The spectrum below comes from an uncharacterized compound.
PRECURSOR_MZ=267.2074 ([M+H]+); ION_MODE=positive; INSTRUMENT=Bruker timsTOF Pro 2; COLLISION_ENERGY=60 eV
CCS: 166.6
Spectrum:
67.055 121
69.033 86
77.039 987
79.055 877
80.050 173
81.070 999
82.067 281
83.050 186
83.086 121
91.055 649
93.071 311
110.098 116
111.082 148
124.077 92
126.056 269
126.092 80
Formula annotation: C15H26N2O2. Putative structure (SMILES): CCC(CC1CC1)NC(=O)N1CCC2(CCOC2)C1.
